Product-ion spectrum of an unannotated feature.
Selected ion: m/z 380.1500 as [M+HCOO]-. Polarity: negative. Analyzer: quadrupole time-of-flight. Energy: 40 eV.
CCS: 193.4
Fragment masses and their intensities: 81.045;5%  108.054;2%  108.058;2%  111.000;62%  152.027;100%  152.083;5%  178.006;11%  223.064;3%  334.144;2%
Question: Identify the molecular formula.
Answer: C16H22ClN5O
Question: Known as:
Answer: 1-[1-(4-chlorophenyl)-2-(dimethylamino)ethyl]-3-[(1-methyl-1H-pyrazol-5-yl)methyl]urea
Question: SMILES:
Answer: CN(C)CC(NC(=O)NCc1ccnn1C)c1ccc(Cl)cc1
